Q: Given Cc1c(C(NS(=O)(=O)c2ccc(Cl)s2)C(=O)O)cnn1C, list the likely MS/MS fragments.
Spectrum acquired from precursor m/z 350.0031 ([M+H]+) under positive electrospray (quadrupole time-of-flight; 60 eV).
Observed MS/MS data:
- 72.985 [18]
- 80.050 [36] [C5H6N+]
- 82.066 [40]
- 83.061 [30] [C4H7N2+]
- 93.045 [44] [C5H5N2+]
- 95.061 [15] [C5H7N2+]
- 97.077 [100] [C5H9N2+]
- 104.956 [45]
- 107.061 [48] [C6H7N2+]
- 110.072 [25] [C5H8N3+]
- 124.087 [51] [C6H10N3+]
- 125.071 [30] [C6H9N2O+]
